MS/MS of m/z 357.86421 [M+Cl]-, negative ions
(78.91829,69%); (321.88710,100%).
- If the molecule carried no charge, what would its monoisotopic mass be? 322.8945
- Empirical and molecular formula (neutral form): C12H7Br2N
- Which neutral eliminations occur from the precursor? ClH (hydrogen chloride) to 321.88710
- What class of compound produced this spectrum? Benzenoids / Benzene and substituted derivatives
- Pathway/superclass/class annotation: Alkaloids / Tryptophan alkaloids
- Functional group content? benzene ring; indole; aryl bromide
- 2D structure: Brc1ccc2[nH]c3ccc(Br)cc3c2c1
- Known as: 3,6-Dibromocarbazole
- Name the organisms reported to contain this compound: Kyrtuthrix maculans
- Instrument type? Orbitrap ID-X
- Energy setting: stepped or merged NCE 15/20/60
